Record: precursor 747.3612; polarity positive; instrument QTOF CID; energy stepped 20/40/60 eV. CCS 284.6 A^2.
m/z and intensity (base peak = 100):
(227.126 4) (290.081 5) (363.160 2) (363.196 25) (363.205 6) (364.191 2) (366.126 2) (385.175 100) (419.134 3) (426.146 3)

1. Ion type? [2M+Na]+
2. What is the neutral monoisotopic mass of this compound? 362.1855
3. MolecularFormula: C20H22N6O
4. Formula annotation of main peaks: 385.175 C20H22N6NaO+
5. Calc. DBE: 13
6. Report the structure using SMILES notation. Cc1cc(C)n(-c2ccc(C(=O)Nc3ccc(N4CCCC4)nc3)cn2)n1
